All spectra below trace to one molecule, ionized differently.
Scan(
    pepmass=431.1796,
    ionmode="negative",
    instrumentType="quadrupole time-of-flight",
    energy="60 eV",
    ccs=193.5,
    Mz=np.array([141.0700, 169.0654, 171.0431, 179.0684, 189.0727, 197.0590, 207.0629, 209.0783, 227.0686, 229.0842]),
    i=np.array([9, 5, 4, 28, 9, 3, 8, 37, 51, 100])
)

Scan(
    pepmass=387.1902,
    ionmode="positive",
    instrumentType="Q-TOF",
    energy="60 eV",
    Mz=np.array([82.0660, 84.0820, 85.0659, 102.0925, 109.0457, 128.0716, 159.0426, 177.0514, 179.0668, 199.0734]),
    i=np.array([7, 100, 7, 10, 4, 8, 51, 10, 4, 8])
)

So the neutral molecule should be 386.1814 from 431.1796 as [M+HCOO]-; 386.1829 from 387.1902 as [M+H]+.
Which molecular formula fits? C19H25F3N2O3. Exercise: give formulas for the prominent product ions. from the [M+HCOO]- precursor, 229.0842 C12H12F3O-, 227.0686 C12H10F3O-, 209.0783 C12H11F2O-, 189.0727 C12H10FO-, 141.0700 C11H9-. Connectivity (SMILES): O=C(NCC1(c2cccc(C(F)(F)F)c2)CCOCC1)N1CCCC(O)C1.
